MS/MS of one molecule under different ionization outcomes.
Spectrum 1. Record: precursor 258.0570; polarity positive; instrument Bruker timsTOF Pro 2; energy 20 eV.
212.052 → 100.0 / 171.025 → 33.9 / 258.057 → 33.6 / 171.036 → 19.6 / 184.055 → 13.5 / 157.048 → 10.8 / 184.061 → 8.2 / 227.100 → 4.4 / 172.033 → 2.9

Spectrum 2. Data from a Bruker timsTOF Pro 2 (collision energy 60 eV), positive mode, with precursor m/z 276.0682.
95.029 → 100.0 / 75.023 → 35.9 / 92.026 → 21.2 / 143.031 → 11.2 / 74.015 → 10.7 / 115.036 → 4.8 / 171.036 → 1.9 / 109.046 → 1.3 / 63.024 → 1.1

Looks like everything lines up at 275.0603 from 258.0570 as [M+H-H2O]+, 275.0609 from 276.0682 as [M+H]+ neutral.
1. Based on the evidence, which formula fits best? C11H11F2NO5
2. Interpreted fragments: from the [M+H-H2O]+ precursor, 212.052 C10H8F2NO2+; 184.055 C9H8F2NO+; 171.025 C8H5F2O2+
3. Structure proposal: O=C(NC(CO)C(=O)O)c1cccc(OC(F)F)c1
